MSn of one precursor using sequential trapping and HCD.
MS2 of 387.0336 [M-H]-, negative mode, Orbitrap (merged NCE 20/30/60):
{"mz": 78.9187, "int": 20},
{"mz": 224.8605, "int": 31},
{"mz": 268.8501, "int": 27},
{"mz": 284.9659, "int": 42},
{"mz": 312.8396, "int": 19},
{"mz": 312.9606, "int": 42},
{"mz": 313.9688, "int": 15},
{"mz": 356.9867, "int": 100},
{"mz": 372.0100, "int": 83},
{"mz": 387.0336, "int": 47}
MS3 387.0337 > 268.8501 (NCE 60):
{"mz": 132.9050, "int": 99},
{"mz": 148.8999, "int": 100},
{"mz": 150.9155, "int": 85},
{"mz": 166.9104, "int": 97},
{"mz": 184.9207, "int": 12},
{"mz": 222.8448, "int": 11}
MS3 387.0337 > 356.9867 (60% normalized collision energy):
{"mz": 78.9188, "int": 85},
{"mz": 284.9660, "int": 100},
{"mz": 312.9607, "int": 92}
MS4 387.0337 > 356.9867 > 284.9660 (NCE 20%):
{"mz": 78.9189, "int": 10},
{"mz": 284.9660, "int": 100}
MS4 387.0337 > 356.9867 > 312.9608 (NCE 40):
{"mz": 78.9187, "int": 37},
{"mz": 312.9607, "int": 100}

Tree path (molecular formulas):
C18H16BrN2O3- -(C2H6)-> C16H10BrN2O3- -(C2H4O)-> C14H6BrN2O2-
Formula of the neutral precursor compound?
C18H17BrN2O3
Enter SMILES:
Brc1ccc2nccc(Nc3cc(OC)c(OC)c(OC)c3)c2c1
Annotated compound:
SGC-GAK-1
